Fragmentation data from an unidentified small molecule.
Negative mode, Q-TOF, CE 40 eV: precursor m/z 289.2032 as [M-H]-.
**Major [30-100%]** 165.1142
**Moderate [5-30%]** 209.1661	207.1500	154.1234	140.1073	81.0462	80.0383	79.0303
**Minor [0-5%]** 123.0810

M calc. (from [M-H]-): 289.2032 + 1.0073 = 290.2105 Da
8 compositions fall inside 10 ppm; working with C16H26N4O (-0.6 ppm; RDBE 6).
Interpreting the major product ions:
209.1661 C12H21N2O-, loss of C4H4N2
165.1142 C8H13N4-, loss of C8H12O
154.1234 C9H16NO-, loss of C7H9N3
140.1073 C8H14NO-, loss of C8H11N3
79.0303 C4H3N2-, loss of C12H22N2O
Observed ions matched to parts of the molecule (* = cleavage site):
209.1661 *N1CCN(C(=O)CCC2CCCC2)CC1
165.1142 *N1CCN(Cc2c[nH]cn2)CC1
140.1073 *N(*)C(=O)CCC1CCCC1
79.0303 *Cc1c[nH]cn1
Our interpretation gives 3-cyclopentyl-1-{4-[(1H-imidazol-4-yl)methyl]piperazin-1-yl}propan-1-one (C16H26N4O): C1CN(C(=O)CCC2CCCC2)CCN1Cc1c[nH]cn1
